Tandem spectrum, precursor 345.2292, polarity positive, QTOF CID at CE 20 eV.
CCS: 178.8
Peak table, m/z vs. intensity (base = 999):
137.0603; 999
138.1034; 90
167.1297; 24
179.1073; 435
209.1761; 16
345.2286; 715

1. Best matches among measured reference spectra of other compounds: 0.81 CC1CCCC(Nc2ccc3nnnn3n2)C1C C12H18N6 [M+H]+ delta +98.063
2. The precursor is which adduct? [M+H]+
3. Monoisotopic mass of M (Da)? 344.2212
4. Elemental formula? C19H28N4O2
5. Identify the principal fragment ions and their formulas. 179.1073 C11H15O2+; 138.1034 C7H12N3+; 137.0603 C8H9O2+
6. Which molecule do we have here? {[3-methoxy-4-(propan-2-yloxy)phenyl]methyl}({5H,6H,7H,8H,9H-[1,2,4]triazolo[4,3-a]azepin-3-yl}methyl)amine
7. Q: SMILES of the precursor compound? COc1cc(CNCc2nnc3n2CCCCC3)ccc1OC(C)C
